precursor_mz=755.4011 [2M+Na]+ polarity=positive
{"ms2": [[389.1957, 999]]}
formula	C21H26N4O2
fragments	389.1957 C21H26N4NaO2+
rdbe	11
instrument	Bruker timsTOF Pro 2
collision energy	40 eV
ccs	288.3
